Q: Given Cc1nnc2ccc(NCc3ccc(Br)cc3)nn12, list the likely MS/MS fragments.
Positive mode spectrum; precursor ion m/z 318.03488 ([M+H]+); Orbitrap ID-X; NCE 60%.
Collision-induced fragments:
strong (>30%): 149.06911 168.96437
medium (5-30%): 135.06612 183.97540
